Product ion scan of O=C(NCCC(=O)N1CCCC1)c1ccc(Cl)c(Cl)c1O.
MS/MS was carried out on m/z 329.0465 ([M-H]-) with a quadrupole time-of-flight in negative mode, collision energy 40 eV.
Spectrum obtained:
{"data": [[124.980, 5], [149.975, 3], [160.956, 100], [185.951, 15], [203.963, 99], [329.047, 2]]}
